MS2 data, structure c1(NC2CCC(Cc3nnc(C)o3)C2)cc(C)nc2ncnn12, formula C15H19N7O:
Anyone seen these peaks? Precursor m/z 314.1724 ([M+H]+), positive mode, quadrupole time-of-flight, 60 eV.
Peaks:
+++ (above 30% of base peak): [109.0516	150.0781 [C6H8N5+]]
++ (5-30%): [67.0301 [C3H3N2+]	67.0553 [C5H7+]	81.0707 [C6H9+]	99.0560 [C4H7N2O+]	108.0563]
+ (below 5%): [79.0552 [C6H7+]	82.0409	85.0517	165.1032 [C9H13N2O+]]
Ion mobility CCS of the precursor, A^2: 173.2
